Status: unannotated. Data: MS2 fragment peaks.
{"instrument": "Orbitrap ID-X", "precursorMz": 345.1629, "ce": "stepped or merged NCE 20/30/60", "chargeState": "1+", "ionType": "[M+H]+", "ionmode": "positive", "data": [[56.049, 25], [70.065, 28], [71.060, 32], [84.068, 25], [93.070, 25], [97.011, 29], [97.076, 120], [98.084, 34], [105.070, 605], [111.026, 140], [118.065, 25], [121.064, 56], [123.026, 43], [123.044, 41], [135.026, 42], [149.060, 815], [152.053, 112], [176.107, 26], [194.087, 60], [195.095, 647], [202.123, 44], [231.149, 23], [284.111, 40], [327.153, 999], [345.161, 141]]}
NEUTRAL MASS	344.1558
PRECURSOR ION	C19H25N2O2S+
NEUTRAL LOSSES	H2O (water) to 327.153
FORMULA	C19H24N2O2S
RDBE	9
GROUPS	amide; alcohol; tertiary amine; benzene ring; piperazine; thiophene
SMILES	c1ccc(C)cc1CC(=O)N1CCN(CC(O)c2cccs2)CC1
